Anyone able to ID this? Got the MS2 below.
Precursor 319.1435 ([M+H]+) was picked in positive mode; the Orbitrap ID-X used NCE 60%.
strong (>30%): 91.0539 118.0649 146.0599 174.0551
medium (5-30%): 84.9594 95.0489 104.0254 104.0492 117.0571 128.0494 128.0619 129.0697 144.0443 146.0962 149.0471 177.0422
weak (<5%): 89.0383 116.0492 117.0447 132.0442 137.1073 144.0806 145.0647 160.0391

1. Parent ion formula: C20H19N2O2+
2. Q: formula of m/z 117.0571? C8H7N+
3. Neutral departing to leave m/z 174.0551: C10H11N
4. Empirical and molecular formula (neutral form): C20H18N2O2
5. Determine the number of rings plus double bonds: 13
6. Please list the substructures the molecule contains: amide; methoxy; benzene ring; indole
7. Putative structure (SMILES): c12ccccc1[nH]c(C(=O)N1CC=C(c3ccccc3)C1)c2OC
